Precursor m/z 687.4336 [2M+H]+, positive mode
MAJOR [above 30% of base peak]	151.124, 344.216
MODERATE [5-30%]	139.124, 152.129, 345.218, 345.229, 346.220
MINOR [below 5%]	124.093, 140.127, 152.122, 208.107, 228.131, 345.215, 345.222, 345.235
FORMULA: C17H25N7O
GROUPS: nitrile; urea; pyrazole
SMILES: CCc1nn(C)c(CC)c1CNC(=O)Nc1nn(C(C)C)cc1C#N
INSTRUMENT: Bruker timsTOF Pro 2
COLLISION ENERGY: stepped 20/40/60 eV
CCS: 269.9
